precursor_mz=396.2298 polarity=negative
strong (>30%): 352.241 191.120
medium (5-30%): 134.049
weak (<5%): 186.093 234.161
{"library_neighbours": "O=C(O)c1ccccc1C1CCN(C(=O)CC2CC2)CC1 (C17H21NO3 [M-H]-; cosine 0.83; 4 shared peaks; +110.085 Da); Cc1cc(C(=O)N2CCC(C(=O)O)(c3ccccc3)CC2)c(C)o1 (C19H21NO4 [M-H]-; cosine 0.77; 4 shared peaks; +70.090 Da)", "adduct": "[M-H]-", "neutral_mass": "397.2365", "formula": "C23H31N3O3", "precursor_ion": "C23H30N3O3-", "fragments": "352.241 C22H30N3O-; 191.120 C11H15N2O-; 134.049 C7H6N2O-", "smiles": "Cc1nn(CC(C)C)c(C)c1CC(=O)N1CCC(C(=O)O)(c2ccccc2)CC1", "instrument": "Bruker timsTOF Pro 2", "collision_energy": "stepped 20/40/60 eV", "ccs": "202.5"}
